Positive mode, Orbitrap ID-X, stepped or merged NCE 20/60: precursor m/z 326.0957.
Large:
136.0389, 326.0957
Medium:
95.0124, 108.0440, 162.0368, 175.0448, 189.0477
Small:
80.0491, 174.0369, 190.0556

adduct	[M+H]+
fragments	175.0448 C10H9NS+, 162.0368 C9H8NS+, 136.0389 C7H6NO2+
formula	C17H15N3O2S
rdbe	12
smiles	COc1ccc(C(=O)NCc2ccnc(-c3cccs3)c2)cn1
